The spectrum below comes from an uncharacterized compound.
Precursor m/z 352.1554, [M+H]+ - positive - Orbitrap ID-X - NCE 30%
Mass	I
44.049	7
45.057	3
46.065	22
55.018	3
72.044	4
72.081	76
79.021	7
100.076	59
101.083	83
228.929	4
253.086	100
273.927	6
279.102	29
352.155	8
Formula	C21H21NO4
Smiles	Cc1ccccc1-c1cc(=O)oc2cc(OC(C)C(=O)N(C)C)ccc12
Name	IMT1
